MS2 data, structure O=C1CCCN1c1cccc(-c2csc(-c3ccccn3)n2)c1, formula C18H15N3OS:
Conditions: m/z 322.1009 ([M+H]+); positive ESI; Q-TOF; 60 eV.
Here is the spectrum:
strong (>30%): 130.0660 [C9H8N+] 162.0379 [C9H8NS+] 134.0192 118.0657 [C8H8N+] 156.0815 106.0657 [C7H8N+]
medium (5-30%): 266.0753 [C15H12N3S+] 174.0923
Collision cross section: 173.9
